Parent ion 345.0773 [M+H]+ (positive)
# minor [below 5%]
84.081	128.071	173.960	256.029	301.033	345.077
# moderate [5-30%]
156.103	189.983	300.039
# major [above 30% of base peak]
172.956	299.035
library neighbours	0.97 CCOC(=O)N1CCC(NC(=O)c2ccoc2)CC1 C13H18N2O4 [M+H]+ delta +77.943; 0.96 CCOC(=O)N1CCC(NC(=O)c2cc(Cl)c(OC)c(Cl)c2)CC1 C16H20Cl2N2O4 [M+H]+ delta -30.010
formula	C15H18Cl2N2O3
fragments	299.035 C13H13Cl2N2O2+, 189.983 C7H6Cl2NO+, 172.956 C7H3Cl2O+, 156.103 C8H14NO2+, 128.071 C6H10NO2+
neutral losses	C2H6O (ethanol) to 299.035
rdbe	7
smiles	CCOC(=O)N1CCC(NC(=O)c2ccc(Cl)c(Cl)c2)CC1
instrument	Bruker timsTOF Pro 2
collision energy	20 eV
ccs	180.4
